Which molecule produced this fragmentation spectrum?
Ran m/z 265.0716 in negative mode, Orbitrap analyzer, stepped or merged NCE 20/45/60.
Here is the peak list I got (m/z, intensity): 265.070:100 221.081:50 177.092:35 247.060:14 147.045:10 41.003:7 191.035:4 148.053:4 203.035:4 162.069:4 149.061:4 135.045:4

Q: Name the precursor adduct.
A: [M-H]-
Q: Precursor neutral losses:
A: H2O (water) to 247.060, CO2 (carbon dioxide) to 221.081
Q: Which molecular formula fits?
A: C13H14O6
Q: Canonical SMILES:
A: Oc1c(C)c2c(c(O)c1C(=O)O)C(=O)OC(C)C2C
Q: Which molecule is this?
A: Dihydrocitrinone
Q: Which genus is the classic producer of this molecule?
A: Penicillium
